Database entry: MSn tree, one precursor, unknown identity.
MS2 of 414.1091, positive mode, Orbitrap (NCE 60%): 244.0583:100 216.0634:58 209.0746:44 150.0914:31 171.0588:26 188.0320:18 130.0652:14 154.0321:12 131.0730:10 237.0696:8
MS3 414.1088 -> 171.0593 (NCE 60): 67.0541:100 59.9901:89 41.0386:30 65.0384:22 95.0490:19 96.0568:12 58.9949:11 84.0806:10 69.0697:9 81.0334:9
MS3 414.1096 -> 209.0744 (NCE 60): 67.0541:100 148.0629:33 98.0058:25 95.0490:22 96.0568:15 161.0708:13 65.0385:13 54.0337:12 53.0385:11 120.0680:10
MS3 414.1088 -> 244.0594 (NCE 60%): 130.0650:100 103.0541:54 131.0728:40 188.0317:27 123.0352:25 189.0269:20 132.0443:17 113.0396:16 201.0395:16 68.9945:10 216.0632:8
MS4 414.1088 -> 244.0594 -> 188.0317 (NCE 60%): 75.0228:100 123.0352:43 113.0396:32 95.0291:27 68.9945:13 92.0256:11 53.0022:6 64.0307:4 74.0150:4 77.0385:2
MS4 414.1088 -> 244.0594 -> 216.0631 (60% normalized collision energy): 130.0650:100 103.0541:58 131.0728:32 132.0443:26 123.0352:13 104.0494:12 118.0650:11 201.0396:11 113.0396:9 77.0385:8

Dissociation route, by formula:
C18H19F3N3O3S+ -(C8H6F3NO2)-> C10H13N2OS+
How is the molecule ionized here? [M+H]+. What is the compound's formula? C18H18F3N3O3S. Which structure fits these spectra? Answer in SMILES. c1cc(OC(F)(F)F)ccc1NC(=O)CC1CSc2nc(C(C)C)cc(=O)n21.
